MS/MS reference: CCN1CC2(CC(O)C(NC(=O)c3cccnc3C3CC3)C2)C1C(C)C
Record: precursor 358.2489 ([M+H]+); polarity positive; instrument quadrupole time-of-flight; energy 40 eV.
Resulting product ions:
strong (>30%): 118.066 [C8H8N+] 146.061 [C9H8NO+] 163.087 [C9H11N2O+]
medium (5-30%): 85.065 [C5H9O+] 91.055 [C7H7+] 105.070 [C8H9+] 117.058 [C8H7N+] 133.102 [C10H13+] 178.160 [C12H20N+] 301.192 [C18H25N2O2+]
weak (<5%): 93.071 [C7H9+] 100.113 [C6H14N+] 121.102 [C9H13+] 145.076 [C9H9N2+] 196.170 [C12H22NO+] 358.248 [C21H32N3O2+]
